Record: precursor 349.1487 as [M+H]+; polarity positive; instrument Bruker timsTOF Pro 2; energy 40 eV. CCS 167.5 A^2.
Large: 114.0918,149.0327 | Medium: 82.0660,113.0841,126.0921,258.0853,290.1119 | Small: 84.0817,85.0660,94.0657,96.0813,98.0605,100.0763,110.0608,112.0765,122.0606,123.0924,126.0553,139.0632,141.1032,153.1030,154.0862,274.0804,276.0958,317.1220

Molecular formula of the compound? C14H19F3N4O3. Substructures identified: amide; methoxy; pyrrolidine; pyrazole; trifluoromethyl. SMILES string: CNC(=O)C1(COC)CCCN1C(=O)Cn1ccc(C(F)(F)F)n1. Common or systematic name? 2-(methoxymethyl)-N-methyl-1-{2-[3-(trifluoromethyl)-1H-pyrazol-1-yl]acetyl}pyrrolidine-2-carboxamide.
